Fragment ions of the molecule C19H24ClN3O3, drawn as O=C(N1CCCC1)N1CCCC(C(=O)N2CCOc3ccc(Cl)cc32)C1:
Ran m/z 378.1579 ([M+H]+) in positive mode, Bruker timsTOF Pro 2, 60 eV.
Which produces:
m/z 84.0817: 8 (C5H10N+) | m/z 98.0608: 100 (C5H8NO+) | m/z 99.0004: 3 (C5H4Cl+) | m/z 104.0502: 5 (C7H6N+) | m/z 105.0581: 4 (C7H7N+) | m/z 110.0610: 4 (C6H8NO+) | m/z 126.9952: 4 (C6H4ClO+) | m/z 140.0265: 26 (C7H7ClN+) | m/z 141.0102: 6 (C7H6ClO+) | m/z 154.0061: 16 (C7H5ClNO+) | m/z 159.0685: 4 | m/z 168.0215: 47 (C8H7ClNO+) | m/z 178.0063: 6 (C9H5ClNO+) | m/z 181.1344: 4 (C10H17N2O+) | m/z 182.0375: 15 (C9H9ClNO+) | m/z 188.0709: 5 (C11H10NO2+) | m/z 196.0164: 4 (C9H7ClNO2+) | m/z 209.0241: 5 | m/z 222.0319: 36 (C11H9ClNO2+) | m/z 223.0300: 14
